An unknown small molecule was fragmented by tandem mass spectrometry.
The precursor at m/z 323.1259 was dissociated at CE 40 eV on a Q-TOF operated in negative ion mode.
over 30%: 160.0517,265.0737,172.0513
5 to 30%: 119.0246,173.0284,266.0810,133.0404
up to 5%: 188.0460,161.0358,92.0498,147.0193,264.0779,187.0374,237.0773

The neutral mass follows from [M-H]- as 323.1259 + 1.0073 = 324.1332 Da.
Taking C16H16N6O2 from the 49 candidates at 10 ppm (-0.9 ppm error, RDBE 12).
Product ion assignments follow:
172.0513 C9H6N3O-, loss of C7H9N3O
160.0517 C8H6N3O-, loss of C8H9N3O
133.0404 C7H5N2O-, loss of C9H10N4O
119.0246 C6H3N2O-, loss of C10H12N4O
92.0498 C6H6N-, loss of C10H9N5O2
Substructure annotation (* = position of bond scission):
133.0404 *NC(=O)c1ccc(C)nc1
119.0246 *NC(=O)c1ccc(*)nc1
92.0498 *c1ccc(C)nc1
Match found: C16H16N6O2 / COc1ccc(NC(=O)c2ccc(C)nc2)cc1-n1nnnc1C
